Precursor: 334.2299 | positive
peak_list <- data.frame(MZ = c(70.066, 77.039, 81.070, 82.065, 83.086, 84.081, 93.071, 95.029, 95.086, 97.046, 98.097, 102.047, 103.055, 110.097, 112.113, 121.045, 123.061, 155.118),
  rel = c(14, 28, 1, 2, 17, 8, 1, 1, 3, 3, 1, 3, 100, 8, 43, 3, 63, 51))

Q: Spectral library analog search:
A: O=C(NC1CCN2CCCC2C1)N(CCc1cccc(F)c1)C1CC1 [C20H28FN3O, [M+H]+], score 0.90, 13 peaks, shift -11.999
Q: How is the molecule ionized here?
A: [M+H]+
Q: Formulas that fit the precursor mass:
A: C19H28FN3O (+2.9 ppm), C11H27N9O3 (-3.2 ppm), C19H31N3S (-3.7 ppm); 14 CHNOPSFCl formulas within 10 ppm
Q: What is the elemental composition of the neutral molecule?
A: C19H28FN3O
Q: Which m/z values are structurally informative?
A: 84.081 = tetrahydropyridinium (piperidine type); 77.039 = phenyl
Q: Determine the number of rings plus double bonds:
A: 7
Q: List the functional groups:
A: secondary amine, urea, benzene ring, piperidine, aryl fluoride
Q: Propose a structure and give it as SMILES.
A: CC1(CNC(=O)N(CCc2ccc(F)cc2)C2CC2)CCNCC1
Q: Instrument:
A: Bruker timsTOF Pro 2
Q: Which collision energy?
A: 60 eV
Q: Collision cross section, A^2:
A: 176.9
